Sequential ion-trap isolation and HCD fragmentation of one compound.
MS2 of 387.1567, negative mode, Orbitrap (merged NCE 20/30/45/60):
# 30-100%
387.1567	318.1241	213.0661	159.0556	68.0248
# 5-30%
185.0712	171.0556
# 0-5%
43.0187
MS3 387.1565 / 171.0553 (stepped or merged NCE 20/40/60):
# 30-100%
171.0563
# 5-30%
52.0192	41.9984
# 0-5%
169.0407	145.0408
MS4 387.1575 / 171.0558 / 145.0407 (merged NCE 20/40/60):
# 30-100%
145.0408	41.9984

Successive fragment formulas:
C21H19N6O2-, minus C11H12N4O gives C10H7N2O-, minus C2H2 gives C8H5N2O-
{"adduct": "[M-H]-", "formula": "C21H20N6O2", "smiles": "c1(NC(=O)CCCc2nc(=O)c3ccccc3[nH]2)ccc(Cn2cncn2)cc1"}
